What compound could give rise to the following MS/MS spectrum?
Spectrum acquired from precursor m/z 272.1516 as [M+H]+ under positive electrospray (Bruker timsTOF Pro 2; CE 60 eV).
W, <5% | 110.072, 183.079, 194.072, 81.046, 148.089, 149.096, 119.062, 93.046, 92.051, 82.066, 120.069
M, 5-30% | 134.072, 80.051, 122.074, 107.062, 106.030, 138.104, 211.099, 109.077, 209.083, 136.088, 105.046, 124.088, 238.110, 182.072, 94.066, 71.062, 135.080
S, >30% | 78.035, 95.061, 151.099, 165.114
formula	C14H17N5O
smiles	Cc1cc(CNC(=O)c2ccncc2)nc(N(C)C)n1
